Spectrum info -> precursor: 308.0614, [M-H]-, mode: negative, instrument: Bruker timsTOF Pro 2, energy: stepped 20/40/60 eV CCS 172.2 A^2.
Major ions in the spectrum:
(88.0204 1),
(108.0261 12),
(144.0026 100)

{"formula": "C14H13ClFN3O2", "groups": "methoxy; urea; benzene ring; pyridine; aryl fluoride; aryl chloride", "smiles": "COc1ccc(CNC(=O)Nc2ccc(F)cc2Cl)cn1"}
